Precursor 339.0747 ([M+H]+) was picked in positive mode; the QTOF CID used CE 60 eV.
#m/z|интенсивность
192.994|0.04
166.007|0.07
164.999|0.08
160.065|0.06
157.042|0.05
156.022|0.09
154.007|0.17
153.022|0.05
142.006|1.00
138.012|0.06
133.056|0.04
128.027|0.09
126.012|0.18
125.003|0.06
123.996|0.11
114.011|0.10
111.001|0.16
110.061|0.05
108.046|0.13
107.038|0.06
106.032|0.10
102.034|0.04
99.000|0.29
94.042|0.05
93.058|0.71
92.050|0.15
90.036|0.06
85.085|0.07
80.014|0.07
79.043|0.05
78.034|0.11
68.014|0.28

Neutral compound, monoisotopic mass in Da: 338.0669. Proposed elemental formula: C15H15ClN2O5. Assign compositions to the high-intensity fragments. 154.007 C7H5ClNO+, 142.006 C6H5ClNO+, 126.012 C6H5ClN+, 111.001 C6H4Cl+, 99.000 C5H4Cl+, 93.058 C6H7N+, 92.050 C6H6N+, 68.014 C3H2NO+. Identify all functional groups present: carboxylic acid; amide; benzene ring; aryl chloride. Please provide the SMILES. CC(C)c1cc(C(=O)Nc2ccc(OCC(=O)O)c(Cl)c2)on1.
